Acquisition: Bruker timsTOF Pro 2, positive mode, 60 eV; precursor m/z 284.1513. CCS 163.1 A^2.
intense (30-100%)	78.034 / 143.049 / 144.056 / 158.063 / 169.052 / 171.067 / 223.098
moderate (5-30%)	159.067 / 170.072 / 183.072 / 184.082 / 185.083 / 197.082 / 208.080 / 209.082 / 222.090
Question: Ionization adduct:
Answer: [M+H]+
Question: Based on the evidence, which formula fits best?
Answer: C15H17N5O
Question: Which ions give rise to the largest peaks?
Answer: 223.098 C13H11N4+; 171.067 C9H7N4+; 169.052 C9H5N4+; 144.056 C8H6N3+; 78.034 C5H4N+
Question: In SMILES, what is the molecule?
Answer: N#Cc1c(N2CCCC(CC(N)=O)C2)nc2ccccn12
